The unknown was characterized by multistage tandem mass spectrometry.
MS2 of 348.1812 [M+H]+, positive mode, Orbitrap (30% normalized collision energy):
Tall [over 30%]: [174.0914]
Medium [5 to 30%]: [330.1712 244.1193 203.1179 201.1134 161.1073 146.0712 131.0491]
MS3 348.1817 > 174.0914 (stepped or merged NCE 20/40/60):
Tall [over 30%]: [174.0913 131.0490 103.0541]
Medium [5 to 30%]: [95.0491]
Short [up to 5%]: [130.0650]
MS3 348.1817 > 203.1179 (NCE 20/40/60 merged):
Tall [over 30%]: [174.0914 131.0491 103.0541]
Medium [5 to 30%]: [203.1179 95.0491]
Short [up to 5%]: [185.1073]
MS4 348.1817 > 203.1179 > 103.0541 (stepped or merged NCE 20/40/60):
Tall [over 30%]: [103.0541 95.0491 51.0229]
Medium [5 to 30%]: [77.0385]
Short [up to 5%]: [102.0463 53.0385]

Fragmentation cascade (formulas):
C20H22N5O+ -(C9H10N4)-> C11H12NO+
C20H22N5O+ -(C8H7N3)-> C12H15N2O+ -(C4H8N2O)-> C8H7+
Q: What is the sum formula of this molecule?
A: C20H21N5O
Q: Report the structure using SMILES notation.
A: C(c1ncnn1-c1ccccc1)N1CCNC(=O)CC1c1ccccc1
